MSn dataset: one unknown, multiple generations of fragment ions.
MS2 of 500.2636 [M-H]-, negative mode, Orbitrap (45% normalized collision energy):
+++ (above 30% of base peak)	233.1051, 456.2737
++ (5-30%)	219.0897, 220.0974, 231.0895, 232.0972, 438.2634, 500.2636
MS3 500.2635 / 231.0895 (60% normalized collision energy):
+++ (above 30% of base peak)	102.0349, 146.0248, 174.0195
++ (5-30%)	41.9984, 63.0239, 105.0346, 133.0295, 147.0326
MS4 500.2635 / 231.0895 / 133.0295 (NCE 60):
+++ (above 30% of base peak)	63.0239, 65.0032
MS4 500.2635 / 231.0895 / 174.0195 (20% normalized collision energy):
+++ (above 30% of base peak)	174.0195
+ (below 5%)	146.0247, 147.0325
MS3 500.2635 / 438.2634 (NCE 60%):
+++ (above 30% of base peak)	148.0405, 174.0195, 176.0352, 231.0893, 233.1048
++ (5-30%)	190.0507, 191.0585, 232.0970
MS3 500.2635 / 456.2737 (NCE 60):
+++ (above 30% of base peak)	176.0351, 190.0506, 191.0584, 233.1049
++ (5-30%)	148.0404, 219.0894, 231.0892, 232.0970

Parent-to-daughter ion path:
C28H38NO7-, minus C15H25O4 gives C13H13NO3-, minus C5H8NO gives C8H5O2-
C28H38NO7-, minus C15H25O4 gives C13H13NO3-, minus C4H9 gives C9H4NO3-
C28H38NO7-, minus CH2O3 gives C27H36NO4-
C28H38NO7-, minus CO2 gives C27H38NO5-
FORMULA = C28H39NO7
CLASS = Amino acids, peptides, and analogues
SMILES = CC(C)C(C(=O)O)N1Cc2c(cc(O)c3c2OC2(C3)C(C)CCC3C(C)(C)C(O)C(O)CC32C)C1=O
REPORTED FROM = Stachybotrys chartarum
